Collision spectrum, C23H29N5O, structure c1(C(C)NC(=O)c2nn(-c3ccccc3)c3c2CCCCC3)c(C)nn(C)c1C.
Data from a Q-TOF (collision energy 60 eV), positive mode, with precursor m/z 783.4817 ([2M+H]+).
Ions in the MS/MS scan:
239.117|1.00 [C15H15N2O+] 257.134|0.94 282.163|0.94 [C17H20N3O+] 278.125|0.77 185.213|0.13
Collision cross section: 275.5
